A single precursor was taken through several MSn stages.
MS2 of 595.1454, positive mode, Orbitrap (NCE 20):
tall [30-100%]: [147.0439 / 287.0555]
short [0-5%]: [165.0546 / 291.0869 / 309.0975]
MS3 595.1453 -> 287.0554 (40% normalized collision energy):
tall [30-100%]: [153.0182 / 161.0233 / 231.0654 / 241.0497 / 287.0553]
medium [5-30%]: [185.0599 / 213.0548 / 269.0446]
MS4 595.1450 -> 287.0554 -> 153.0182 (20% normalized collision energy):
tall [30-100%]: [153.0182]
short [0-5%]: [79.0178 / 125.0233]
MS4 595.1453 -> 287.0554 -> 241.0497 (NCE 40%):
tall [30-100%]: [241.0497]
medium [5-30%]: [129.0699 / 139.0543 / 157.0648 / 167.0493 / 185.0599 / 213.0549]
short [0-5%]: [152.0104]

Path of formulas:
C30H27O13+ -(C15H16O7)-> C15H11O6+ -(C8H6O2)-> C7H5O4+
C30H27O13+ -(C15H16O7)-> C15H11O6+ -(CH2O2)-> C14H9O4+
adduct: [M+H]+
formula: C30H26O13
class: Flavonoids / Flavonoid glycosides
smiles: O=C(C=Cc1ccc(O)cc1)OCC1OC(Oc2ccc3c(=O)cc(-c4ccc(O)c(O)c4)oc3c2O)C(O)C(O)C1O
